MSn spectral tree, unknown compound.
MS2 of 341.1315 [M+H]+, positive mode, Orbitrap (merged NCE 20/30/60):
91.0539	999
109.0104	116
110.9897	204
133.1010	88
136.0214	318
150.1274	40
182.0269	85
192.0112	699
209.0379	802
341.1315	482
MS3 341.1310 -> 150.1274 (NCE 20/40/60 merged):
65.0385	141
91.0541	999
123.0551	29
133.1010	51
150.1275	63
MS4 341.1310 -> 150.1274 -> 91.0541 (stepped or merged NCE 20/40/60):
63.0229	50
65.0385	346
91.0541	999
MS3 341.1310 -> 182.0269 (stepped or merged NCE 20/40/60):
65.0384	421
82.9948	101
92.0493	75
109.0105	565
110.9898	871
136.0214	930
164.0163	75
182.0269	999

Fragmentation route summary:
C19H21N2O2S+ -(C9H5NO2S)-> C10H16N+ -(C3H9N)-> C7H7+
Proposed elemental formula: C19H20N2O2S
Structure, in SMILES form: CC(CCc1ccccc1)NC(=O)Cc1cc(-c2cccs2)on1
